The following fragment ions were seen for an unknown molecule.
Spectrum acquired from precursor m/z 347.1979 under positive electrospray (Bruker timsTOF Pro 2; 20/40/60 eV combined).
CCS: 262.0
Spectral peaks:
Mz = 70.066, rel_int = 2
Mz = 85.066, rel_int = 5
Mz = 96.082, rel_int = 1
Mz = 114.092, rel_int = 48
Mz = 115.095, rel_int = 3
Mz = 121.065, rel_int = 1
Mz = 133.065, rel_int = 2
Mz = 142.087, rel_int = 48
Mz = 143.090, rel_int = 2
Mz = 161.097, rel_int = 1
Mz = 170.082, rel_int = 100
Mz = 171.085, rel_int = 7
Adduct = [M+H]+
Neutral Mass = 346.1893
Precursor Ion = C19H27N2O4+
Fragments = 170.082 C8H12NO3+, 142.087 C7H12NO2+, 114.092 C6H12NO+, 85.066 C5H9O+
Formula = C19H26N2O4
Rdbe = 8
Groups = amide; lactam; alcohol; methoxy; benzene ring
Smiles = COc1cccc(C2(CNC(=O)CN3CCCCC(O)C3=O)CC2)c1
